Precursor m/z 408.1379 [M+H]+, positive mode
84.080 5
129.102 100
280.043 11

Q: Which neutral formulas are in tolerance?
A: C22H18F5NO (-0.6 ppm), C22H21N3O3S (+0.6 ppm), C19H19F2N3O5 (+3.3 ppm), C13H22ClN7O6 (-3.4 ppm); 80 CHNOPSFCl formulas within 5 ppm
Q: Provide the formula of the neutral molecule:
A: C22H21N3O3S
Q: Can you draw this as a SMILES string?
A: O=C(NC1CCCCNC1=O)c1ccccc1NC(=O)c1cc2ccccc2s1
Q: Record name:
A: ANA-12
Q: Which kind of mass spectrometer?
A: Orbitrap ID-X
Q: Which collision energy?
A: 15% (normalized)
